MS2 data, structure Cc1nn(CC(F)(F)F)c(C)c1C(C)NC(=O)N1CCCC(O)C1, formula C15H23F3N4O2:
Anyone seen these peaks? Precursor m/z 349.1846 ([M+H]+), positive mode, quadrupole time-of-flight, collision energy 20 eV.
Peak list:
84.0815 4
128.0716 20
145.0980 3
171.1136 50
179.0798 72
205.0953 70
248.1010 14
349.1845 100
Ion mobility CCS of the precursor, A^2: 179.4
